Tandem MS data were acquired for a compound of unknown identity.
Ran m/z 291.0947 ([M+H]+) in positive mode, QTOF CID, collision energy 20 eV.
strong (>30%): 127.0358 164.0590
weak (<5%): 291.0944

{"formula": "C15H12F2N2O2", "smiles": "O=C1COc2cc(NCc3ccc(F)cc3F)ccc2N1", "name": "7-{[(2,4-difluorophenyl)methyl]amino}-3,4-dihydro-2H-1,4-benzoxazin-3-one"}
